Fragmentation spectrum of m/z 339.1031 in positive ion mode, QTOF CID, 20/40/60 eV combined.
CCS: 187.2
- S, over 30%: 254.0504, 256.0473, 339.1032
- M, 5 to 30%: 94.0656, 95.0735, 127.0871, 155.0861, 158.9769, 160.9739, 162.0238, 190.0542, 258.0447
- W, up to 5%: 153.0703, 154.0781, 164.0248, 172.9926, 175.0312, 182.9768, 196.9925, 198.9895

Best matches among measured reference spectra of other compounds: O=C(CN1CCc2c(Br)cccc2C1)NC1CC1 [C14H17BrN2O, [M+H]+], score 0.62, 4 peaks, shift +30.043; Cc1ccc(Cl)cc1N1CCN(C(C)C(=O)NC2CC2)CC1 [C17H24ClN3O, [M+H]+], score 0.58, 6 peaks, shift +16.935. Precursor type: [M+H]+. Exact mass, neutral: 338.0953. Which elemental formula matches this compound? C17H20Cl2N2O. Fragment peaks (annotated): 254.0504 C13H14Cl2N+; 155.0861 C12H11+; 95.0735 C6H9N+. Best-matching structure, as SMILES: C=CCNC(=O)CN1CCC(=Cc2cc(Cl)ccc2Cl)CC1.
